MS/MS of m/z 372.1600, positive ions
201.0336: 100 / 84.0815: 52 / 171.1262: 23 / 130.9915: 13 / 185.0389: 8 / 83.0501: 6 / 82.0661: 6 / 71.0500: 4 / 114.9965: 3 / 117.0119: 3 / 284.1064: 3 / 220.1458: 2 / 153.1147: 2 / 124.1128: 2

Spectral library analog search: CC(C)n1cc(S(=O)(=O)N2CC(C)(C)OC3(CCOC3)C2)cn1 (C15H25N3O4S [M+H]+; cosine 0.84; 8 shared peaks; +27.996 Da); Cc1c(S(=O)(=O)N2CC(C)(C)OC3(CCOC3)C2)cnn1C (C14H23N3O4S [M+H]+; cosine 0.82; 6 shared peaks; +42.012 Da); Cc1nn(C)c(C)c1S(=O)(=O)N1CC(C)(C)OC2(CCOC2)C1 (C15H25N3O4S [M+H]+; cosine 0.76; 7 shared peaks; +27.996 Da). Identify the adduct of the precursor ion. [M+H]+. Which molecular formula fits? C16H25N3O5S. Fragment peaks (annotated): 171.1262 C9H17NO2+, 130.9915 C3H3N2O2S+, 84.0815 C5H10N+. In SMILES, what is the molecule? C1(C)(C)CN(S(=O)(=O)c2cnn(C3CCOC3)c2)CC2(CCOC2)O1. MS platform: Bruker timsTOF Pro 2. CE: 40 eV. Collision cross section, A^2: 186.0.
